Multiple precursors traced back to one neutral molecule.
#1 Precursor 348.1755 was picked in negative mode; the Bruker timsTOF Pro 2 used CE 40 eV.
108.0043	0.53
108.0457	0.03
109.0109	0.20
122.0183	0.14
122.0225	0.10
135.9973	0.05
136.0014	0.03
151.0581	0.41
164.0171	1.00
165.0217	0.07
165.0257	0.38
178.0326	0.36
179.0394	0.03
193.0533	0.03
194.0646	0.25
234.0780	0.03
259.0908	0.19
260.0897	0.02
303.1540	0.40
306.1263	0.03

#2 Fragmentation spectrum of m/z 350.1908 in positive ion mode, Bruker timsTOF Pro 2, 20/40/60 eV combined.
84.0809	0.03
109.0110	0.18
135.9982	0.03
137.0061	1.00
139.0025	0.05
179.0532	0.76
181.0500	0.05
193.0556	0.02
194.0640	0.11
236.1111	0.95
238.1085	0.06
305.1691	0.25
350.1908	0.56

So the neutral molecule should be 349.1828 from 348.1755 as [M-H]-, 349.1835 from 350.1908 as [M+H]+.
formula: C18H27N3O2S
fragments: from the [M+H]+ precursor, 305.1691 C17H25N2OS+, 236.1111 C13H18NOS+, 179.0532 C10H11OS+, 137.0061 C7H5OS+, 109.0110 C6H5S+
smiles: CC(C)Sc1ccc(C(=O)NCCCN2CCCC2C(N)=O)cc1
